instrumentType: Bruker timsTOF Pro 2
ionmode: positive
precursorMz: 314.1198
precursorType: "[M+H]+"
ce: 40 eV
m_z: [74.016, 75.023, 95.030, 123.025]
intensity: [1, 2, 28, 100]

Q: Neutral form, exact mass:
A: 313.1114
Q: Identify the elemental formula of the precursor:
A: C18H17FNO3+
Q: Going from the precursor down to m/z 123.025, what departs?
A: C11H13NO2
Q: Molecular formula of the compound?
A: C18H16FNO3
Q: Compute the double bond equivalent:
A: 11
Q: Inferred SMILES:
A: COC(=O)C1CCN(C(=O)c2ccc(F)cc2)c2ccccc21
